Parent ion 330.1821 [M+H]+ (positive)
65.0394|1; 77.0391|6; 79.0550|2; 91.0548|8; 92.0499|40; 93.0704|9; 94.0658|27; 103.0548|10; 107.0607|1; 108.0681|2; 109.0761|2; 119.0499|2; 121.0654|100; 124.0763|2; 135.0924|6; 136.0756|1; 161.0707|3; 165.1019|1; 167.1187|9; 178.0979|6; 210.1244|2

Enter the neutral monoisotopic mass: 329.1739
Formula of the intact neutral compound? C18H23N3O3
What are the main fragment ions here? 178.0979 C9H12N3O+, 167.1187 C9H15N2O+, 121.0654 C8H9O+, 103.0548 C8H7+, 94.0658 C6H8N+, 93.0704 C7H9+, 92.0499 C6H6N+, 91.0548 C7H7+
The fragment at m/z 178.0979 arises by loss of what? C9H12O2
Identify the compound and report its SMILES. COCCN(Cc1cccnc1)C(=O)NC1CCCc2occc21
Which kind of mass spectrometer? Bruker timsTOF Pro 2
CE: 40 eV
Collision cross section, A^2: 183.1
